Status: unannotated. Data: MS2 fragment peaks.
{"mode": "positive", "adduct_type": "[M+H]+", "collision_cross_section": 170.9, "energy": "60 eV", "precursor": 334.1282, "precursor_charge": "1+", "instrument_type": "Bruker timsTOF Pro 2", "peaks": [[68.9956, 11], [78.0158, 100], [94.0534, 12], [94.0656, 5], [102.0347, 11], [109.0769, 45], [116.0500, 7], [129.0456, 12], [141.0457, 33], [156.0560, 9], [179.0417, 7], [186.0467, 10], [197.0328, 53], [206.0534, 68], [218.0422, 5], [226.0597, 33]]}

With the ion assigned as [M+H]+, the free molecule has mass 334.1282 - 1.0073 = 333.1209.
Tolerance 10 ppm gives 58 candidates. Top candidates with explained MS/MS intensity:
C13H15F4N5O -1.0 ppm, 78%
C16H14F3N5 +2.4 ppm, 99%
C9H22F2N5O2PS +2.8 ppm, 86%
C10H16FN7O5 +3.7 ppm, 71%
C8H18F3N7O2S +4.3 ppm, 73%
Best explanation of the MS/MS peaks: C16H14F3N5 (+2.4 ppm, RDBE 11).
My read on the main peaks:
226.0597 C10H7F3N3+, loss of C6H8N2
206.0534 C10H6F2N3+, loss of C6H9FN2
197.0328 C9H4F3N2+, loss of C7H11N3
186.0467 C10H5FN3+, loss of C6H10F2N2
141.0457 C9H5N2+, loss of C7H10F3N3
129.0456 C8H5N2+, loss of C8H10F3N3
109.0769 C6H9N2+, loss of C10H6F3N3
102.0347 C7H4N+, loss of C9H11F3N4
68.9956 CF3+, loss of C15H15N5
Annotated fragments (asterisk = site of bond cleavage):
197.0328 *c1nc(C(F)(F)F)nc2ccccc12
129.0456 *c1nc(*)c2ccccc2n1
68.9956 *C(F)(F)F
The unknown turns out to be 4-{1-methyl-1H,4H,5H,6H,7H-imidazo[4,5-c]pyridin-5-yl}-2-(trifluoromethyl)quinazoline; its formula is C16H14F3N5 and its SMILES is Cn1cnc2c1CCN(c1nc(C(F)(F)F)nc3ccccc13)C2.
